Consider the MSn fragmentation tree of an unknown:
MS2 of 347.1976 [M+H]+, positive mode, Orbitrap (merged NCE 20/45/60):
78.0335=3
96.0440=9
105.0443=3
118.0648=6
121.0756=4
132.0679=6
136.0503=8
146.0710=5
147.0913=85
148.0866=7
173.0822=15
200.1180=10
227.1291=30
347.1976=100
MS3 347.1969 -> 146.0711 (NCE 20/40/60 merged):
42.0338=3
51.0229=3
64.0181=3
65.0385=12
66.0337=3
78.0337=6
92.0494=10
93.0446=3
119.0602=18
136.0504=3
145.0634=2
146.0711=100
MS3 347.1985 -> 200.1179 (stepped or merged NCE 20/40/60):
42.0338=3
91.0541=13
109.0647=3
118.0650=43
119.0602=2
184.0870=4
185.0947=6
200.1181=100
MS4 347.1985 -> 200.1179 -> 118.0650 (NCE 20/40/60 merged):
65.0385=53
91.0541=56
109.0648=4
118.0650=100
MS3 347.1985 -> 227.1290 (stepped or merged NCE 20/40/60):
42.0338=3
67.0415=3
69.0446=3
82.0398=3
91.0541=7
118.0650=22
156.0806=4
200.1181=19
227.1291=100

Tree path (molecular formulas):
C20H23N6+ -(C12H15N3)-> C8H8N3+
C20H23N6+ -(C7H8N2)-> C13H15N4+
- Which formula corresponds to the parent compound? C20H22N6
- SMILES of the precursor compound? Cc1cccc(-c2nnc(C)c(N3CCN(c4ccccn4)CC3)n2)c1
- Which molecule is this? 6-METHYL-3-(3-METHYLPHENYL)-5-[4-(PYRIDIN-2-YL)PIPERAZIN-1-YL]-1,2,4-TRIAZINE
